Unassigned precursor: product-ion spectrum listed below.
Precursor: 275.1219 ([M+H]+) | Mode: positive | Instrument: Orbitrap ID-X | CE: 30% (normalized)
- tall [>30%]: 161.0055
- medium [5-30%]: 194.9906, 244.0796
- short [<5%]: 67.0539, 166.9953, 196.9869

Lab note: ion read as [M+H]+, so M = 275.1219 - 1.0073 = 274.1146 Da.
Mass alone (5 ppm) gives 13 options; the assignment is C15H18N2OS, error +2.3 ppm, RDBE 8.
Interpretation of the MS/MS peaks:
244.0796 C14H14NOS+, loss of methylamine (CH5N)
161.0055 C9H5OS+, loss of C6H14N2
67.0539 C5H7+, loss of C10H12N2OS
Give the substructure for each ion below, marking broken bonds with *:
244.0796 *C(C1CC1)N(C)C(=O)c1cc2ccccc2s1
161.0055 *C(=O)c1cc2ccccc2s1
67.0539 *CC(*)C1CC1
The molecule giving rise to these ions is CN(C(=O)c1cc2ccccc2s1)C(CN)C1CC1 (C15H18N2OS).
